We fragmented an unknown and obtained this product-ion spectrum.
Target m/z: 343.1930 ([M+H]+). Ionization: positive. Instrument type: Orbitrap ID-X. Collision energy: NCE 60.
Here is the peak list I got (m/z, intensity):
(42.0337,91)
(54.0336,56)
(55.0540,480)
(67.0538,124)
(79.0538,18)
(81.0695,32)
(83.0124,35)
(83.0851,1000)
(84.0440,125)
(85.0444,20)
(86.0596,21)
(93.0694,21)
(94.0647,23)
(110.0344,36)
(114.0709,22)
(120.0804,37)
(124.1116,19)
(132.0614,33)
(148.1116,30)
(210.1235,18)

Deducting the [M+H]+ adduct from the precursor gives 343.1930 - 1.0073 = 342.1857 Da.
My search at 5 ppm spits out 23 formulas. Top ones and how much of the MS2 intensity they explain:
C19H23FN4O +0.4 ppm, 96%
C9H21F3N10O +1.6 ppm, 94%
C16H24F2N4O2 -2.9 ppm, 100%
C17H28FN2O2P -4.4 ppm, 96%
C18H28ClFN2O -5.0 ppm, 95%
Unlike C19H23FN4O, C16H24F2N4O2 can explain m/z 83.0124, namely as C4H3O2+.
The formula C16H24F2N4O2 best accounts for the observed fragments, at -2.9 ppm and RDBE 6.
Fragment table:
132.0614 C6H8F2N+, loss of C10H17N3O2
110.0344 C4H4N3O+, loss of C12H21F2NO
84.0440 C4H6NO+, loss of C12H19F2N3O
83.0851 C6H11+, loss of C10H14F2N4O2
83.0124 C4H3O2+, loss of C12H22F2N4
67.0538 C5H7+, loss of C11H18F2N4O2
55.0540 C4H7+, loss of C12H18F2N4O2
54.0336 C3H4N+, loss of C13H21F2N3O2
42.0337 C2H4N+, loss of C14H21F2N3O2
Substructure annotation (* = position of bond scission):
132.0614 *CC1CN(*)CCC1(F)F
110.0344 *C(=O)c1nnn(*)c1C
83.0851 *CC1CCCC1
67.0538 *C1CCCC1
In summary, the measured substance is C1(Cn2nnc(C(=O)N3CCC(F)(F)C(CO)C3)c2C)CCCC1, of composition C16H24F2N4O2.
